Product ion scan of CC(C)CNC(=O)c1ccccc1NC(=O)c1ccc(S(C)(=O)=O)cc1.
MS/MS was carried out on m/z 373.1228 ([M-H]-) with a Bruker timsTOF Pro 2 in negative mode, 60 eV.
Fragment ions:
large [over 30%]: 139.9937 [C6H4O2S-], 78.9861 [CH3O2S-], 155.0172 [C7H7O2S-]. medium [5 to 30%]: 76.0314 [C6H4-], 63.9629 [O2S-], 217.0999 [C12H13N2O2-], 118.0312 [C7H4NO-], 233.0726 [C15H9N2O-].
Collision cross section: 191.0
